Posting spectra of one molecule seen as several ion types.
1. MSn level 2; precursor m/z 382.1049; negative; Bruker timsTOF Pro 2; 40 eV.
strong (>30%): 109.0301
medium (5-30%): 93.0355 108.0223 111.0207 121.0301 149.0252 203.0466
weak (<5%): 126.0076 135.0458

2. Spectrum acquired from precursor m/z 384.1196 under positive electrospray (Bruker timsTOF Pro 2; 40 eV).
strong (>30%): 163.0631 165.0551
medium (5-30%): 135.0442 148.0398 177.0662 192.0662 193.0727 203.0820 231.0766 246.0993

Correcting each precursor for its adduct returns 383.1122 from 382.1049 as [M-H]-, 383.1123 from 384.1196 as [M+H]+.
1. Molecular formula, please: C19H17N3O6
2. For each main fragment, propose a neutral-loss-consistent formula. from the [M-H]- precursor, 203.0466 C10H7N2O3-, 149.0252 C8H5O3-, 121.0301 C7H5O2-, 109.0301 C6H5O2-, 93.0355 C6H5O-
3. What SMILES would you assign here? COc1ccc(-c2nonc2NC(=O)C2COc3ccccc3O2)cc1OC
